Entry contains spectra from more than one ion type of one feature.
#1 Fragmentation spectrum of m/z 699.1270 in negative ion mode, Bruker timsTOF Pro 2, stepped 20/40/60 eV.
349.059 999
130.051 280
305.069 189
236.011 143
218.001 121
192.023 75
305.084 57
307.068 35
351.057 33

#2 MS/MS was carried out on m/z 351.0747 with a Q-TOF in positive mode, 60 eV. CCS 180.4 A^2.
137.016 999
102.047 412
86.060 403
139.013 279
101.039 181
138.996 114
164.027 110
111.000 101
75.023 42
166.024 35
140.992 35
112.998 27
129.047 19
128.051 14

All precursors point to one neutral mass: 350.0671 from 699.1270 as [2M-H]-, 350.0674 from 351.0747 as [M+H]+.
1. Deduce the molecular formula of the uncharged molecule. C16H15ClN2O5
2. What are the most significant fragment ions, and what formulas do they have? from the [M+H]+ precursor, 164.027 C9H7ClN+; 111.000 C6H4Cl+; 86.060 C4H8NO+; 75.023 C6H3+
3. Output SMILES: O=C(O)C1COCCN1C(=O)Cc1coc(-c2ccc(Cl)cc2)n1
4. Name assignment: 4-{2-[2-(4-chlorophenyl)-1,3-oxazol-4-yl]acetyl}morpholine-3-carboxylic acid
